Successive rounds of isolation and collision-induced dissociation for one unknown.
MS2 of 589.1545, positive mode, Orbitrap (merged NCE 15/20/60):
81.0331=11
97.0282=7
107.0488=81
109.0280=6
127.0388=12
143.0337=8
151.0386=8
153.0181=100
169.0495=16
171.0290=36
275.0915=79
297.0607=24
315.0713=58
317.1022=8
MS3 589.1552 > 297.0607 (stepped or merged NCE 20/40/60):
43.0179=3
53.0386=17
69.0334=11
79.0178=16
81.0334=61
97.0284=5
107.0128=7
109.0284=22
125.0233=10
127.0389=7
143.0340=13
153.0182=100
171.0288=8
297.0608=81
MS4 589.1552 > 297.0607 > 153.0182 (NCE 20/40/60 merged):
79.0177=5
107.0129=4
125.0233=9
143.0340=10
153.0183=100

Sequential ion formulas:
C28H29O14+ -(C15H16O6)-> C13H13O8+ -(C6H8O4)-> C7H5O4+
Adduct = [M+H]+
Formula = C28H28O14
Class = Phenylpropanoids and polyketides > Flavonoids > Flavonoid glycosides
Smiles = O=C(OCC1OC(Oc2cc(O)c(C(=O)CCc3ccc(O)cc3)c(O)c2)C(O)C(O)C1O)c1cc(O)c(O)c(O)c1
